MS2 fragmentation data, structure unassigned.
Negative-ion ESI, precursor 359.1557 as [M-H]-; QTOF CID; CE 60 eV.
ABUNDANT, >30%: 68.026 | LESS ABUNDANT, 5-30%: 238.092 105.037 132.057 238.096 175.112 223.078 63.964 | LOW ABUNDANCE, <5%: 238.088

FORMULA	C18H24N4O2S
SMILES	O=S(=O)(NC1CCCn2ncnc21)c1ccc(C2CCCCC2)cc1
